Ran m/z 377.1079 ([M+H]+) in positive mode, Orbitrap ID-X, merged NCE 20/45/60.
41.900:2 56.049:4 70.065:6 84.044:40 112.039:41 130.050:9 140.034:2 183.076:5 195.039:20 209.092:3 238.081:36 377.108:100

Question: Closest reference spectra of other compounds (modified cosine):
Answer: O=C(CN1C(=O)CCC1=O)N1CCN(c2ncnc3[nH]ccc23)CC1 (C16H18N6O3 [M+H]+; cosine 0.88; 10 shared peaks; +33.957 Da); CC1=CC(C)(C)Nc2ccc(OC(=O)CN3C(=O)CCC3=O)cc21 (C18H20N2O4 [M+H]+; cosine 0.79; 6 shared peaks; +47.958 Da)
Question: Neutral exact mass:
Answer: 376.1005
Question: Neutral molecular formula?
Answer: C17H17FN4O3S
Question: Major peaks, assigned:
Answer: 238.081 C11H13FN3S+, 112.039 C5H6NO2+, 84.044 C4H6NO+
Question: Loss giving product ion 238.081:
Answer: C6H5NO3
Question: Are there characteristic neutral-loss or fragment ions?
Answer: 70.065 = pyrrolinium (proline/pyrrolidine immonium)
Question: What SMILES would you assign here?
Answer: O=C(CN1C(=O)CCC1=O)N1CCN(c2nc3c(F)cccc3s2)CC1
